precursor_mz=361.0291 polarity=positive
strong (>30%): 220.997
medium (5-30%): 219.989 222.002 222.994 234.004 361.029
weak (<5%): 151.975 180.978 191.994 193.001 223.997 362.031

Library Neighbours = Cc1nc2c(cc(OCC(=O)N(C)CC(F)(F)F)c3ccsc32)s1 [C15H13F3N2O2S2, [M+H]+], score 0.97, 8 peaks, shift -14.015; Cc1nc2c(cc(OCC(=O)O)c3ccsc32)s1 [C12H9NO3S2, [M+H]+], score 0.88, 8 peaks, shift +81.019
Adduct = [M+H]+
Formula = C14H11F3N2O2S2
Precursor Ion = C14H12F3N2O2S2+
Fragments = 234.004 C11H8NOS2+; 219.989 C10H6NOS2+
Groups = amide; benzene ring; thiophene; thiazole; trifluoromethyl
Smiles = Cc1nc2c(cc(OCC(=O)NCC(F)(F)F)c3ccsc32)s1
Instrument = Bruker timsTOF Pro 2
Collision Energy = 40 eV
Ccs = 175.1
